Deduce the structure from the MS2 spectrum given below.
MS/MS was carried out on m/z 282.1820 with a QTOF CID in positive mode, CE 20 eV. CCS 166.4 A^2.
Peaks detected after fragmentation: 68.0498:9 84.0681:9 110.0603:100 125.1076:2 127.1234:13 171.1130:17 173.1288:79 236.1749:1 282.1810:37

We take [M+H]+, so the intact neutral weighs 282.1820 - 1.0073 = 281.1747 Da.
Within 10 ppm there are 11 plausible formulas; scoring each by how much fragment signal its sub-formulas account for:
C11H24FN3O4 -1.3 ppm, 44%
C14H23N3O3 +2.8 ppm, 100%
C12H20FN7 -6.0 ppm, 15%
C8H24N7O2P +6.5 ppm, 57%
C11H27N3O3S -9.2 ppm, 44%
Taking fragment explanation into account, C14H23N3O3 ranks highest (+2.8 ppm; RDBE 5).
Annotated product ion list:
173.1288 C8H17N2O2+, loss of C6H7NO
171.1130 C8H15N2O2+, loss of C6H9NO
127.1234 C7H15N2+, loss of C7H9NO3
110.0603 C6H8NO+, loss of C8H16N2O2
84.0681 C4H8N2+, loss of C10H16NO3
Candidate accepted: N1(C(CC)C(=O)O)CCN(Cc2c(C)noc2C)CC1, C14H23N3O3.
A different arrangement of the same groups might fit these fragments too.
